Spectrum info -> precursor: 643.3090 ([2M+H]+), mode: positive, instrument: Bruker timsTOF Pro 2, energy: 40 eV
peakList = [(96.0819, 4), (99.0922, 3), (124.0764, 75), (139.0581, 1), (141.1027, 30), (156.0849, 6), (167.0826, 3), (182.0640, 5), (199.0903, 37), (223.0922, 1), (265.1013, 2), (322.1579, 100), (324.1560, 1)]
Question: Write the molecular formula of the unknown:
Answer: C16H23N3O2S
Question: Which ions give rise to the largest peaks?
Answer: 322.1579 C16H24N3O2S+, 199.0903 C9H15N2OS+, 124.0764 C7H10NO+
Question: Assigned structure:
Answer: CC(CNC(=O)NC1CC(=O)N(C2CC2)C1)Cc1cccs1
